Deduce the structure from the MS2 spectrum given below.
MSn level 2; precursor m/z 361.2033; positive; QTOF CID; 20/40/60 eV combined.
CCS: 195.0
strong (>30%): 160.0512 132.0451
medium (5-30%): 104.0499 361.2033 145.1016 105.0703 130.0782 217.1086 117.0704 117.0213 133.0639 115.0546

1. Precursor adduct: [M+H]+
2. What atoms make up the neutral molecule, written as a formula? C22H24N4O
3. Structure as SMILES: Cc1ccccc1C1CC(N(C(=O)c2ccc3c(c2)nnn3C)C2CC2)C1
4. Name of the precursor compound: N-cyclopropyl-1-methyl-N-[3-(2-methylphenyl)cyclobutyl]-1H-1,2,3-benzotriazole-5-carboxamide
